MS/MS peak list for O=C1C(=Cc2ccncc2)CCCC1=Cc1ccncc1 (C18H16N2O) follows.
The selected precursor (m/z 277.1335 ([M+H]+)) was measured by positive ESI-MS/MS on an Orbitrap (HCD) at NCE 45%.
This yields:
79.041	83
80.049	296
93.057	308
106.065	81
118.065	72
130.065	95
132.081	61
156.081	253
157.089	141
170.097	102
184.076	116
185.084	172
206.097	55
220.112	59
221.108	187
232.112	77
234.115	82
247.123	519
249.139	999
277.134	453
